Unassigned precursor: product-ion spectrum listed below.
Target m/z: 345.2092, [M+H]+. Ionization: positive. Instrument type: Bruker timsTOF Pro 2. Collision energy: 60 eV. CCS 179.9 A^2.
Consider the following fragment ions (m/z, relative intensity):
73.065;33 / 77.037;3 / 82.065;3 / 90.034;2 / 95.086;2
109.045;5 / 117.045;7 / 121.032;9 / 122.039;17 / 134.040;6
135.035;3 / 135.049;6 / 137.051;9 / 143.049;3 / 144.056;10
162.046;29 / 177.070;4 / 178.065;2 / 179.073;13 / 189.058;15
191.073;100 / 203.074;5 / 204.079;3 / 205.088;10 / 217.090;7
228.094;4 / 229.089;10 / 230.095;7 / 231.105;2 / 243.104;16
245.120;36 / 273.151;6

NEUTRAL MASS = 344.2012
PRECURSOR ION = C19H26FN4O+
FORMULA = C19H25FN4O
GROUPS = methoxy, aniline nitrogen, benzene ring, pyrrolidine, aryl fluoride
SMILES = COC(C)Cn1c(-c2ccccc2F)nnc1N1CCC2(CCC2)C1
NAME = 6-[5-(2-fluorophenyl)-4-(2-methoxypropyl)-4H-1,2,4-triazol-3-yl]-6-azaspiro[3.4]octane
